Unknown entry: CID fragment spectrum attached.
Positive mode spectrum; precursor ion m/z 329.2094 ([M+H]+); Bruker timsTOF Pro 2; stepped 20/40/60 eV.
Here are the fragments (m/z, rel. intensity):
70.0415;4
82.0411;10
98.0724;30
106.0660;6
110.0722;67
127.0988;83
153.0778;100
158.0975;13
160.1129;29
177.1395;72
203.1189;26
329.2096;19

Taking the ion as [M+H]+, the neutral mass is 329.2094 - 1.0073 = 328.2021 Da.
Got 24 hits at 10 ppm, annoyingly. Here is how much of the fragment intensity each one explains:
C14H25FN6O2 -0.5 ppm, 91%
C15H29N4O2P -2.1 ppm, 91%
C16H29ClN4O -2.6 ppm, 85%
C17H24N6O +2.9 ppm, 100%
C14H28N6OS -7.3 ppm, 91%
The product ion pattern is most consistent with C17H24N6O (mass error +2.9 ppm, RDBE 9).
Sub-formulas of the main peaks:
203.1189 C12H15N2O+, loss of C5H10N4
177.1395 C11H17N2+, loss of C6H8N4O
160.1129 C11H14N+, loss of C6H11N5O
153.0778 C6H9N4O+, loss of C11H16N2
127.0988 C5H11N4+, loss of C12H14N2O
110.0722 C5H8N3+, loss of C12H17N3O
98.0724 C4H8N3+, loss of C13H17N3O
Fragmentation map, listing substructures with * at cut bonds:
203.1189 *C(=O)NCC1CCN(c2ccccc2)C1
177.1395 *NCC1CCN(c2ccccc2)C1
160.1129 *CC1CCN(c2ccccc2)C1
153.0778 *C(=O)NCc1nncn1CC
Assigned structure CCn1cnnc1CNC(=O)NCC1CCN(c2ccccc2)C1; molecular formula C17H24N6O.
